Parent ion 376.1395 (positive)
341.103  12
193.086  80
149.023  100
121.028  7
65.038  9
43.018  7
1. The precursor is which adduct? [M+NH4]+
2. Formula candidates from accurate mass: C19H18O7 (+1.2 ppm), C16H19FO8 (-2.0 ppm), C12H24ClFN4OS2 (-2.1 ppm), C11H22N2O9S (+3.0 ppm); 52 CHNOPSFCl formulas within 5 ppm
3. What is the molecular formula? C19H18O7
4. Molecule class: Organic oxygen compounds > Organooxygen compounds > Carbonyl compounds
5. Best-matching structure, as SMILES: O=C(C)c1cc(C(O)C(C)O)ccc1OC(=O)c1ccc2c(c1)OCO2
6. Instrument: Orbitrap ID-X
7. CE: NCE 15/20/60 merged
